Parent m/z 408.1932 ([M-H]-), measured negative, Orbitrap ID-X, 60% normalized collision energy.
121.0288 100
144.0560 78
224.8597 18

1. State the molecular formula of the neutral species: C23H27N3O4
2. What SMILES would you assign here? C(=O)(OCC)c1nc(NCCc2ccc(OCC)c(OCC)c2)c2ccccc2n1
3. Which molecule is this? ethyl 4-{[2-(3,4-diethoxyphenyl)ethyl]amino}quinazoline-2-carboxylate
